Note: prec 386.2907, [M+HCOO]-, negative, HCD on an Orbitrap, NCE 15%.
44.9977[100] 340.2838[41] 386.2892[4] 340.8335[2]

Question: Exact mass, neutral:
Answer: 341.2930
Question: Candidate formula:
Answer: C20H39NO3
Question: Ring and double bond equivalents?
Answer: 2
Question: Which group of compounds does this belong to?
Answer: Lipids and lipid-like molecules > Sphingolipids > Ceramides
Question: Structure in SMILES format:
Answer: CCCCCCCCCCCCCC=CC(O)C(CO)NC(C)=O
Question: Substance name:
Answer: N-acetylsphingosine
